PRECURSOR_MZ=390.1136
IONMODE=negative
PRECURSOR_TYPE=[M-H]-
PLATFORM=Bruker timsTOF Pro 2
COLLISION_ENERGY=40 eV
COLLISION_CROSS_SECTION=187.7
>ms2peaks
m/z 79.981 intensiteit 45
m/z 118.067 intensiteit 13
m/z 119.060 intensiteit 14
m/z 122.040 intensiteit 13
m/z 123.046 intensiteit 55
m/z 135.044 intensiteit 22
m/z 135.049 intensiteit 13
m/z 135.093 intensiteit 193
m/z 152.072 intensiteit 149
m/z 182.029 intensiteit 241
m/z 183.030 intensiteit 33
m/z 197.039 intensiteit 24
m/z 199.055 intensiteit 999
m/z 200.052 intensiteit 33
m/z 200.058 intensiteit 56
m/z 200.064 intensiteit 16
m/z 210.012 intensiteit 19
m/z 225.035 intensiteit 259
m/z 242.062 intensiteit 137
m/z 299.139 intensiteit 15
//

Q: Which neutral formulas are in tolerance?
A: C18H18F5NO3 (+0.5 ppm), C18H21N3O5S (+1.8 ppm), C16H23F2N3O2S2 (+2.3 ppm), C24H16F3NO (+6.3 ppm), C15H22ClF4NO4 (+9.0 ppm); 133 CHNOPSFCl formulas within 10 ppm
Q: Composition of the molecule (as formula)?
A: C18H21N3O5S
Q: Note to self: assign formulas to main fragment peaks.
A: 182.029 C8H8NO2S-; 152.072 C8H10NO2-; 135.093 C8H11N2-; 123.046 C7H7O2-; 79.981 H2NO2S-
Q: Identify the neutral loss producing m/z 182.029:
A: C10H12N2O3
Q: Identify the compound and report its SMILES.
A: N(C(=O)NCCc1ccc2c(c1)OCO2)C(C)c1cccc(S(N)(=O)=O)c1
